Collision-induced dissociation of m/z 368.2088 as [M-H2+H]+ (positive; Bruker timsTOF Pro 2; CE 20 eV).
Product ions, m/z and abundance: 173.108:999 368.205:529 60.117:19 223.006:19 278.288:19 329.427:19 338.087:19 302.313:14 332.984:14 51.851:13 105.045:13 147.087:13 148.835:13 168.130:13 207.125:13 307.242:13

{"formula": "C20H27N5O2", "groups": "ester; methoxy; tertiary amine; aniline nitrogen; benzene ring; piperazine", "smiles": "COC(=O)C1CCc2nnc(CCN3CCN(c4ccccc4)CC3)n2C1"}
